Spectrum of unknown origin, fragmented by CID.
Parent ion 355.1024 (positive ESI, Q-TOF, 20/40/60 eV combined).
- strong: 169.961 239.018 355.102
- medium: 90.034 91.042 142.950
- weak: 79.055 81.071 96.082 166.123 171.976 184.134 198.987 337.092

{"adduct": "[M+H]+", "precursor_ion": "C16H24BrN2O2+", "fragments": "239.018 C10H12BrN2+; 169.961 C6H5BrN+; 91.042 C6H5N+", "formula": "C16H23BrN2O2", "groups": "alcohol, tertiary amine, pyridine, pyrrolidine, aryl bromide", "smiles": "CC1(O)CCOCC1C1CCCN1Cc1cncc(Br)c1"}
